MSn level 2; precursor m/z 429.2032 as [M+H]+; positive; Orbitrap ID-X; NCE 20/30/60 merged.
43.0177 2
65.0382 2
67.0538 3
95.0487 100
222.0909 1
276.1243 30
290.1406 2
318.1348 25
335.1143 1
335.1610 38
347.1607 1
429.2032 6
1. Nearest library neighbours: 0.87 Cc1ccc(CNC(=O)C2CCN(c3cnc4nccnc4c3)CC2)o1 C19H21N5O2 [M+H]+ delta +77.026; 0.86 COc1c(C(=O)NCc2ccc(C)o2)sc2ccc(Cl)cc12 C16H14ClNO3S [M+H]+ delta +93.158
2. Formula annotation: C24H24N6O2
3. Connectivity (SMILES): Cc1ccc(CNC(=O)CCc2nnc3c4cc(-c5ccc(C)c(C)c5)nn4ccn23)o1
